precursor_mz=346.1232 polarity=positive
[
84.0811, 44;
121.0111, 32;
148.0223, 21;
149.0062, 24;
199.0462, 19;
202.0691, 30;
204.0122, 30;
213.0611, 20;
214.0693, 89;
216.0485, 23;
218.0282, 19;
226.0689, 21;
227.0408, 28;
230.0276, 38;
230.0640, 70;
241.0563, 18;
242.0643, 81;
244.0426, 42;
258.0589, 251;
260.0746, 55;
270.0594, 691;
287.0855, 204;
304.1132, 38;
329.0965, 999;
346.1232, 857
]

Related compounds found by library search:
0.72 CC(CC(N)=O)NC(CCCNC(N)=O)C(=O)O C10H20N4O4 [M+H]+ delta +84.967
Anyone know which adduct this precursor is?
[M+H]+
neutral_monoisotopic_mass:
345.1147
Formula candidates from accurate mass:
C12H22F3N3OS2 (+0.8 ppm), C17H19N3O3S (+3.5 ppm), C11H20N7O2PS (+6.5 ppm), C13H23Cl2F2N3O (-7.8 ppm), C10H16FN9O2S (+8.0 ppm); 70 CHNOPSFCl formulas within 10 ppm
Top-ranked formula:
C17H19N3O3S
Identify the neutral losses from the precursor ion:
H3N (ammonia) to 329.0965
What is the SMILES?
CC(=O)N1CCCC(c2nc(-c3ccc(O)c(C(N)=O)c3)cs2)C1
Name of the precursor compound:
5-[2-(1-acetylpiperidin-3-yl)-1,3-thiazol-4-yl]-2-hydroxybenzamide
MS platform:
Bruker timsTOF Pro 2
CE:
stepped 20/40/60 eV
